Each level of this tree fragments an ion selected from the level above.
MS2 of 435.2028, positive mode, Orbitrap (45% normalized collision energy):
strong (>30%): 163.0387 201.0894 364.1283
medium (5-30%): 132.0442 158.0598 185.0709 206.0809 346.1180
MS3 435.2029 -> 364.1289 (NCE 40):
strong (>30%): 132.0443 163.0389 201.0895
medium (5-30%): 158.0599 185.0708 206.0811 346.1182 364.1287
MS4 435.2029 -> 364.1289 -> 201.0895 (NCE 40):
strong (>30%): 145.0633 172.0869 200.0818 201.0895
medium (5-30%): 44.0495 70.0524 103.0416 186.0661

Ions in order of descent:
C24H27N4O4+ -(C4H9N)-> C20H18N3O4+ -(C9H7O3)-> C11H11N3O+
adduct	[M+H]+
formula	C24H26N4O4
smiles	COC(=O)c1ccc(C(=O)NCc2nn(CCN3CCCC3)c(=O)c3ccccc23)cc1
